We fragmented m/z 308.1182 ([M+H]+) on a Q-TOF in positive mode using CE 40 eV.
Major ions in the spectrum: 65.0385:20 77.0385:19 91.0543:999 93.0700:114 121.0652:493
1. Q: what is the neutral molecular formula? C13H17N5O2S
2. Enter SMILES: COc1ccccc1CN(C)C(=O)CSc1nnnn1C
